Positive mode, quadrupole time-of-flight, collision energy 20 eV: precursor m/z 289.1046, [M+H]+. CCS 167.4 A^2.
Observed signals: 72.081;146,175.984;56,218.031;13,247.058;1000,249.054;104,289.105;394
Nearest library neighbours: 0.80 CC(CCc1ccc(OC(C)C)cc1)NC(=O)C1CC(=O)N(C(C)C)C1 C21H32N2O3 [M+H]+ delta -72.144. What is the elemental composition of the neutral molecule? C12H20N2O2S2. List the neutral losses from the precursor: C3H6 (propene) to 247.058. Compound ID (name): N,N-diethyl-6-(propan-2-ylsulfanyl)pyridine-3-sulfonamide. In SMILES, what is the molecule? S(c1ccc(S(=O)(=O)N(CC)CC)cn1)C(C)C.
